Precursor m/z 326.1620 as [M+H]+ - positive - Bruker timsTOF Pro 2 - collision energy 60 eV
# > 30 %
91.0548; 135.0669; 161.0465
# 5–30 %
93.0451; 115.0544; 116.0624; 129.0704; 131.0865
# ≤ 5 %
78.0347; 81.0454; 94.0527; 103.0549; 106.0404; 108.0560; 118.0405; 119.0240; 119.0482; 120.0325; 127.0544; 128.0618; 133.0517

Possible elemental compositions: C9H21ClFN9O (+1.7 ppm), C15H24N3O3P (-2.5 ppm), C17H19N5O2 (+2.6 ppm), C9H23N7O4S (+4.6 ppm), C14H23N5O2S (-7.8 ppm); 31 CHNOPSFCl formulas within 10 ppm
Molecular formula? C17H19N5O2
Which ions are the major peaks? 161.0465 C7H5N4O+, 135.0669 C6H7N4+, 131.0865 C10H11+, 116.0624 C9H8+, 91.0548 C7H7+
What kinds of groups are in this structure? alcohol, urea, benzene ring, pyridine
Structure, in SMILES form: O=C(Nc1nc2ccccn2n1)NC(CCCO)c1ccccc1
Give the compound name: 1-(4-hydroxy-1-phenylbutyl)-3-{[1,2,4]triazolo[1,5-a]pyridin-2-yl}urea
